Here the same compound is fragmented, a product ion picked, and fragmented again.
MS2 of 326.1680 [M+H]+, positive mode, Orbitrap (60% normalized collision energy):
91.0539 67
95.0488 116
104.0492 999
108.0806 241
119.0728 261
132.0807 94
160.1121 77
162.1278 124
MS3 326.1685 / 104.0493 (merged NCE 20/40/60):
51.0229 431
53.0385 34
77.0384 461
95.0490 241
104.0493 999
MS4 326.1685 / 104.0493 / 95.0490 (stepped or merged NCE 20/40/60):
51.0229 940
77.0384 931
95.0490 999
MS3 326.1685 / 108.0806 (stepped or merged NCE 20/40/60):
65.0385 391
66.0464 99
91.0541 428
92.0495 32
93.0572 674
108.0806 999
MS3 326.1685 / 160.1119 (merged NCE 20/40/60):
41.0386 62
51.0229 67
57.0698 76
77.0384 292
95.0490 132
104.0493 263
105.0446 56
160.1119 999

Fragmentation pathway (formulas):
C19H24N3S+, minus C12H18N2S gives C7H6N+
C19H24N3S+, minus C12H14N2S gives C7H10N+
C19H24N3S+, minus C8H10N2S gives C11H14N+
formula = C19H23N3S
smiles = CCCCC(=NNC(=S)Nc1cccc(C)c1)c1ccccc1
